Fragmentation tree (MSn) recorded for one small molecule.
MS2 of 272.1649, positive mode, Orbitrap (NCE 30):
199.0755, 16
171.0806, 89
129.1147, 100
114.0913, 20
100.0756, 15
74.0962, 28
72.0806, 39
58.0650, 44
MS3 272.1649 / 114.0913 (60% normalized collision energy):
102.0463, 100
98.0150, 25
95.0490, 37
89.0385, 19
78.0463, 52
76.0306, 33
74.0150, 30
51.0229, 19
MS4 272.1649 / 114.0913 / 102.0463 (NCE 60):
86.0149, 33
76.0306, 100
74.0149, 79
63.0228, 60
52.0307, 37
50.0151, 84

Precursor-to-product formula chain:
C17H22NO2+, minus C11H10O gives C6H12NO+
Which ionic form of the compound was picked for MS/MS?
[M+H]+
So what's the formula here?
C17H21NO2
Which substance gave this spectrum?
Napropamide
Deduced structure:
CCN(CC)C(=O)C(C)Oc1cccc2ccccc12
